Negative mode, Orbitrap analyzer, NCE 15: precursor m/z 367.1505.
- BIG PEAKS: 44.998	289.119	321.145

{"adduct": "[M+HCOO]-", "candidate_formulas": "C11H23ClN6O3 (+0.9 ppm), C16H22N2O5 (-1.8 ppm), C11H22F4N2O4 (+2.3 ppm), C17H23FN2OS (+2.4 ppm); 17 CHNOPSFCl formulas within 5 ppm", "formula": "C16H22N2O5", "smiles": "COC(=O)CCCNC(=O)c1ccnc(OC2CCOCC2)c1"}
